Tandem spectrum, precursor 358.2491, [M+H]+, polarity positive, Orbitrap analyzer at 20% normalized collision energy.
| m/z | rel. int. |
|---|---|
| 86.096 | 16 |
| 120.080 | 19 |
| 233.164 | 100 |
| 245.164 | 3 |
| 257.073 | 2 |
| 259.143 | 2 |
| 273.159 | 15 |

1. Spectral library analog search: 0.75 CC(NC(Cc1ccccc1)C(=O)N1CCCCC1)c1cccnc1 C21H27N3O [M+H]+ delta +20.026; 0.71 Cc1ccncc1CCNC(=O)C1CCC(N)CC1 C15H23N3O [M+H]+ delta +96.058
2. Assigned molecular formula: C21H31N3O2
3. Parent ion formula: C21H32N3O2+
4. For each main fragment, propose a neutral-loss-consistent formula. 273.159 C16H21N2O2+; 245.164 C15H21N2O+; 233.164 C14H21N2O+; 120.080 C8H10N+; 86.096 C5H12N+
5. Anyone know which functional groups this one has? amide, urea, benzene ring, piperidine
6. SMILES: O=C(NC1CCCCC1)NC(Cc1ccccc1)C(=O)N1CCCCC1
